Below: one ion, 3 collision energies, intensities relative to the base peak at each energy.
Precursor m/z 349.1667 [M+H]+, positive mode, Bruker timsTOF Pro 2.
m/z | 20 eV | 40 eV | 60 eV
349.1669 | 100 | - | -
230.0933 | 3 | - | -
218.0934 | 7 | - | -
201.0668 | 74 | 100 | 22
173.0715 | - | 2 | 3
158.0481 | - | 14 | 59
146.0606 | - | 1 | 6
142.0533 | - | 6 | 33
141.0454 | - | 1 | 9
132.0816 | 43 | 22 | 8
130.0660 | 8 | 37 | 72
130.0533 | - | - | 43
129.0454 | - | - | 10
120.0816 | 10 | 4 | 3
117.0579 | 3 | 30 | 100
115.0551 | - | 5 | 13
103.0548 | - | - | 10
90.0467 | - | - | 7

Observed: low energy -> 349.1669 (C20H21N4O2+) base peak; high energy -> 117.0579 (C8H7N+) base peak.
Interpreted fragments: 201.0668 C11H9N2O2+; 158.0481 C9H6N2O+; 142.0533 C9H6N2+; 132.0816 C9H10N+; 130.0660 C9H8N+; 130.0533 C8H6N2+; 120.0816 C8H10N+; 117.0579 C8H7N+. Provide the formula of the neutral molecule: C20H20N4O2. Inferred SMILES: n1c(C(=O)NCC2CC2c2cccnc2)ccn1-c1ccc(OC)cc1.
